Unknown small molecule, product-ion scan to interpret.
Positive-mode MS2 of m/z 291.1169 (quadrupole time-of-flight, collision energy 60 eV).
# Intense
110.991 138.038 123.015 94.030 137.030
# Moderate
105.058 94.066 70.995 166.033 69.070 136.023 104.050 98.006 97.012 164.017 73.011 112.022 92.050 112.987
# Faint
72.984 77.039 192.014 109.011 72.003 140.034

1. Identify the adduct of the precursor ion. [M+H]+
2. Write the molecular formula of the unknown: C15H18N2O2S
3. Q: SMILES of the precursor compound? Cc1sc(-c2ccco2)nc1C(=O)N(C)C1CCCC1
